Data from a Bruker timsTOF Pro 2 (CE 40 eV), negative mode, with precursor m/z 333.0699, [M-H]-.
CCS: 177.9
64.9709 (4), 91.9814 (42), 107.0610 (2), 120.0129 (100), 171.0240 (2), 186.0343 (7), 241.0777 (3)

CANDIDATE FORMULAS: C11H18N4O4S2 (+0.7 ppm), C19H14N2O2S (-1.3 ppm), C14H9F3N6O (-5.4 ppm); 98 CHNOPSFCl formulas within 10 ppm
FORMULA: C11H18N4O4S2
FRAGMENTS: 186.0343 C6H8N3O2S-; 120.0129 C3H6NO2S-; 91.9814 CH2NO2S-; 64.9709 HO2S-
SMILES: C(CNS(=O)(=O)c1cnc2n1CCC2)N1CCCS1(=O)=O
NAME: N-[2-(1,1-dioxo-1lambda6,2-thiazolidin-2-yl)ethyl]-5H,6H,7H-pyrrolo[1,2-a]imidazole-3-sulfonamide
